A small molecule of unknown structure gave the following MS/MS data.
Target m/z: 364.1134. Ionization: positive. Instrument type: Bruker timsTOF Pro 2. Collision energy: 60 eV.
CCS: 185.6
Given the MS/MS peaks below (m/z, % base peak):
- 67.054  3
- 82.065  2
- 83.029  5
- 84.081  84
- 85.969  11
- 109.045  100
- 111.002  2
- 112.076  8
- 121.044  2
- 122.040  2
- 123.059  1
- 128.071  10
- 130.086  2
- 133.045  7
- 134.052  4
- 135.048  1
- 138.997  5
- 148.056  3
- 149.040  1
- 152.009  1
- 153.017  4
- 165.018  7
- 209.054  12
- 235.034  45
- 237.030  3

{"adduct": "[M+H]+", "formula": "C17H18FN3O3S", "groups": "carboxylic acid, urea, benzene ring, piperidine, thiazole, aryl fluoride", "smiles": "O=C(O)C1CCCN(C(=O)Nc2ncc(Cc3ccc(F)cc3)s2)C1", "name": "(3R)-1-({5-[(4-fluorophenyl)methyl]-1,3-thiazol-2-yl}carbamoyl)piperidine-3-carboxylic acid"}
